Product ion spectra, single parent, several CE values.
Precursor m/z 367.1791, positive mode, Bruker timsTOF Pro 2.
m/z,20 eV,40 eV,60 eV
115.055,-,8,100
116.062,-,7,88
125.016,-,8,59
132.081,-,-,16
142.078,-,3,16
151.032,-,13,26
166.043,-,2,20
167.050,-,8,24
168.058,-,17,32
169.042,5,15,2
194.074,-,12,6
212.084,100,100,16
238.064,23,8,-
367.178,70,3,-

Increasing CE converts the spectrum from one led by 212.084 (C11H15ClNO+) to one led by 115.055 (C9H7+).
Q: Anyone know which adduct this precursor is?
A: [M+H]+
Q: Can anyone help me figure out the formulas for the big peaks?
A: 238.064 C12H13ClNO2+, 212.084 C11H15ClNO+, 194.074 C11H13ClN+, 169.042 C9H10ClO+, 168.058 C9H11ClN+, 166.043 C9H9ClN+, 151.032 C9H8Cl+, 142.078 C11H10+
Q: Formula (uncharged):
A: C19H27ClN2O3
Q: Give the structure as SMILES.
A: CC1C(c2cccc(Cl)c2)OCCN1C(=O)NCCC1CCCOC1
Q: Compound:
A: rac-(2R,3R)-2-(3-chlorophenyl)-3-methyl-N-[2-(oxan-3-yl)ethyl]morpholine-4-carboxamide
